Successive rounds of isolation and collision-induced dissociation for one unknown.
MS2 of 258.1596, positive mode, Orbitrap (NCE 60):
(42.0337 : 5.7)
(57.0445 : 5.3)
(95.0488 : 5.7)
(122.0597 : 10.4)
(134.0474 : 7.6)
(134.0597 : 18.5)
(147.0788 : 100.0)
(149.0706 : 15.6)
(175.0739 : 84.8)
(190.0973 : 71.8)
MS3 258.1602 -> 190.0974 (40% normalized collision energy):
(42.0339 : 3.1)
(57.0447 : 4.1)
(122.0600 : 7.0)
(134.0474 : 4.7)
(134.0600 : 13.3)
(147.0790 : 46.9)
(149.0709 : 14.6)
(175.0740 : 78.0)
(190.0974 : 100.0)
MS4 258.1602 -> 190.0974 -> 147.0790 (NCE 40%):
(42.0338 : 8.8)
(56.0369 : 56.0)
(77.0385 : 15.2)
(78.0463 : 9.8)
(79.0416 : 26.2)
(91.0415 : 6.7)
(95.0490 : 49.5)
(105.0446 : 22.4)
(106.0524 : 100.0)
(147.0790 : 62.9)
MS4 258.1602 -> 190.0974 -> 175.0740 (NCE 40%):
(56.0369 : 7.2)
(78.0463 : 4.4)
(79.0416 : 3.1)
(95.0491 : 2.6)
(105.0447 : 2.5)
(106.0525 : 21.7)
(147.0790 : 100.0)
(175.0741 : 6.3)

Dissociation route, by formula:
C15H20N3O+ -(C5H8)-> C10H12N3O+ -(C2H3O)-> C8H9N3+
C15H20N3O+ -(C5H8)-> C10H12N3O+ -(CH3)-> C9H9N3O+
Adduct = [M+H]+
Formula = C15H19N3O
Smiles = COc1ccc(-c2nc(C)nn2C2CCCC2)cc1
